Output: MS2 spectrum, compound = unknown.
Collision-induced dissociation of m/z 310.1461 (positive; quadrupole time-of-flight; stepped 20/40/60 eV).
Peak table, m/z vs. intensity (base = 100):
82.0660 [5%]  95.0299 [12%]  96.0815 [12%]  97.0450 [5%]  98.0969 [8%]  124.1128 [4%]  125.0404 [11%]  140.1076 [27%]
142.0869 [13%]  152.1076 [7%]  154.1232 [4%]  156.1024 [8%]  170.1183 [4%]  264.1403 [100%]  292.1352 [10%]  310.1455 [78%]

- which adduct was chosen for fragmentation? [M+H]+
- Precursor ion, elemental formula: C16H21FNO4+
- Assign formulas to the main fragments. 264.1403 C15H19FNO2+, 142.0869 C7H12NO2+, 140.1076 C8H14NO+, 96.0815 C6H10N+, 95.0299 C6H4F+
- Assign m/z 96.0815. C6H10N+
- Neutral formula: C16H20FNO4
- Which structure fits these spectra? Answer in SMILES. O=C(O)CC1CCCN(C(=O)COc2cccc(F)c2)CC1
- Identify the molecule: 2-{1-[2-(3-fluorophenoxy)acetyl]azepan-4-yl}acetic acid
